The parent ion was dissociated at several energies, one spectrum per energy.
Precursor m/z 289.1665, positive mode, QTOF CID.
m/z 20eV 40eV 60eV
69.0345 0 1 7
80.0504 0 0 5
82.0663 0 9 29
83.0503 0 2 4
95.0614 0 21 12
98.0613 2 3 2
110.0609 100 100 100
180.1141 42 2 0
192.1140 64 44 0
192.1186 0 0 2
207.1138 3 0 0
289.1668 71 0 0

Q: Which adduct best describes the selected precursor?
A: [M+H]+
Q: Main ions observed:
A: 192.1140 C10H14N3O+, 180.1141 C9H14N3O+, 110.0609 C6H8NO+, 95.0614 C5H7N2+, 82.0663 C5H8N+
Q: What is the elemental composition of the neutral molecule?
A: C15H20N4O2
Q: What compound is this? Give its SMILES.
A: Cc1nc(CN2CCC(c3nc(C4CC4)no3)C2)oc1C
